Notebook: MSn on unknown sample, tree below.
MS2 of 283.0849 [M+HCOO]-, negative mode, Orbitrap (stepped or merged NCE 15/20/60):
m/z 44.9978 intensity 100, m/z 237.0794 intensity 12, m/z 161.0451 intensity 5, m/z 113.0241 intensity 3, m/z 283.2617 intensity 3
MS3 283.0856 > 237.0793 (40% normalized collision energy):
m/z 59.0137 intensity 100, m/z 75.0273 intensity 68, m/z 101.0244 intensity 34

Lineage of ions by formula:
C10H19O7S- -(CH2O2)-> C9H17O5S-
Q: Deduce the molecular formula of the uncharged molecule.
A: C9H18O5S
Q: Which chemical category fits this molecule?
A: Carbohydrates and carbohydrate conjugates
Q: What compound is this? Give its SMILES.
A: CC(C)SC1OC(CO)C(O)C(O)C1O
Q: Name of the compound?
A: IPTG
